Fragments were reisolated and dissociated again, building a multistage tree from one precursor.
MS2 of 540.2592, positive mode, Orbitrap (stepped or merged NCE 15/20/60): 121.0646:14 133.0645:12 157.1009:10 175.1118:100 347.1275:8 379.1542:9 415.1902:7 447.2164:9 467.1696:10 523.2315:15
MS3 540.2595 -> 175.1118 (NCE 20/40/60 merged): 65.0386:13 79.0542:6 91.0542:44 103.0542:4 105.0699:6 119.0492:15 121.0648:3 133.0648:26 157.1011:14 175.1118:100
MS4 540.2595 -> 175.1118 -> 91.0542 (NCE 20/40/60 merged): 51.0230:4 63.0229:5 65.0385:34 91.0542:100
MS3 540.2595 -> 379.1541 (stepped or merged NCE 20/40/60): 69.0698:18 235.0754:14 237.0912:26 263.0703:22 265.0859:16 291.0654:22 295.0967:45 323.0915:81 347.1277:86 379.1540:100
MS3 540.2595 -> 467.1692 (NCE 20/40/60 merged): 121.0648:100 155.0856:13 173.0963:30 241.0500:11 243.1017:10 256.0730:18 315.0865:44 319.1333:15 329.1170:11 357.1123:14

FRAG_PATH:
C30H38NO8+ -(C18H23NO7)-> C12H15O+ -(C5H8O)-> C7H7+
C30H38NO8+ -(C7H15NO3)-> C23H23O5+
C30H38NO8+ -(C4H11N)-> C26H27O8+
1. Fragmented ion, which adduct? [M+NH4]+
2. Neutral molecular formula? C30H34O8
3. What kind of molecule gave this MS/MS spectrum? Benzenoids > Phenols > Benzenediols
4. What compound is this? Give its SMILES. COC(=O)C1(Cc2ccc(O)c(CC=C(C)C)c2)OC(=O)C(OC)=C1c1cc(O)c(O)c(CC=C(C)C)c1
